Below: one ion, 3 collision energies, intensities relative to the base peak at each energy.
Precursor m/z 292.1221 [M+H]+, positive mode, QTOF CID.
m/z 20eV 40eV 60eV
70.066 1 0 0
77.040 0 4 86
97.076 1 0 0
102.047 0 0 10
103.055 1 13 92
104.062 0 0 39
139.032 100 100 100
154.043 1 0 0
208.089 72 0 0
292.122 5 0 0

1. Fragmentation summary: 208.089 C12H15ClN+, 139.032 C8H8Cl+, 104.062 C8H8+, 103.055 C8H7+, 102.047 C8H6+, 77.040 C6H5+
2. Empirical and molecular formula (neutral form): C15H18ClN3O
3. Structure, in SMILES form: c1c(CNC2(c3noc(C)n3)CCC2)ccc(C)c1Cl
